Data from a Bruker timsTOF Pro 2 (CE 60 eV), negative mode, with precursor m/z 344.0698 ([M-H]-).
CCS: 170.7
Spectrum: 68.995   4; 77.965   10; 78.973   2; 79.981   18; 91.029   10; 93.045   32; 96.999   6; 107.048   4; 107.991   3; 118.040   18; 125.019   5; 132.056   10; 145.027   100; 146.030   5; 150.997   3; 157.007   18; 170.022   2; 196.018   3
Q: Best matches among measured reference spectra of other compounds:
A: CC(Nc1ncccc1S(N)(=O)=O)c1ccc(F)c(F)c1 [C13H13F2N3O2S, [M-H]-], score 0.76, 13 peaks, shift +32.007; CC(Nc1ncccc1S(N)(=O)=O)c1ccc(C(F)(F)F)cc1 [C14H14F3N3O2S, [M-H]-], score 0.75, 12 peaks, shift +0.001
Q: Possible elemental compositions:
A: C14H14F3N3O2S (+3.5 ppm), C11H13ClFN7O3 (+5.3 ppm), C10H13FN7O4P (+5.8 ppm), C10H21Cl2N5O2S (-6.4 ppm); 94 CHNOPSFCl formulas within 10 ppm
Q: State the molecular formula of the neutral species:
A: C14H14F3N3O2S
Q: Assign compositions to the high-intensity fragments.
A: 157.007 C5H5N2O2S-; 145.027 C7H4F3-; 93.045 C5H5N2-; 79.981 H2NO2S-; 77.965 NO2S-
Q: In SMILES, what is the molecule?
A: CC(Nc1ncccc1S(N)(=O)=O)c1ccccc1C(F)(F)F
